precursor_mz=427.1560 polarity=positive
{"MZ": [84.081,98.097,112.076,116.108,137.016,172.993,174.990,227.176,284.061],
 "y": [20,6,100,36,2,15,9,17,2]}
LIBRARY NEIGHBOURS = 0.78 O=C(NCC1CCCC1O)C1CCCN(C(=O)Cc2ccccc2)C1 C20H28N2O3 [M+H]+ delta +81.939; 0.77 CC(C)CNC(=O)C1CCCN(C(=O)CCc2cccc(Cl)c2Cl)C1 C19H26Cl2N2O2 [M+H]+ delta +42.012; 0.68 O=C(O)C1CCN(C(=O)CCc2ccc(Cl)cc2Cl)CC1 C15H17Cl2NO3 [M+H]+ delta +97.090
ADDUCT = [M+H]+
CANDIDATE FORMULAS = C15H26N2O12 (+0.4 ppm), C21H28Cl2N2O3 (+2.4 ppm), C11H26Cl2F2N8O3 (+3.3 ppm), C14H29F3N2O5S2 (+4.0 ppm), C20H25F2N2O4P (-7.7 ppm); 212 CHNOPSFCl formulas within 10 ppm
FORMULA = C21H28Cl2N2O3
FRAGMENTS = 227.176 C12H23N2O2+; 172.993 C8H7Cl2+; 116.108 C6H14NO+; 112.076 C6H10NO+; 98.097 C6H12N+; 84.081 C5H10N+
DIAGNOSTIC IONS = 84.081 = tetrahydropyridinium (piperidine type)
GROUPS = amide, benzene ring, piperidine, morpholine, aryl chloride
SMILES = CC1CN(C(=O)C2CCN(C(=O)CCc3cccc(Cl)c3Cl)CC2)CC(C)O1
INSTRUMENT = Bruker timsTOF Pro 2
COLLISION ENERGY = 40 eV
CCS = 202.3
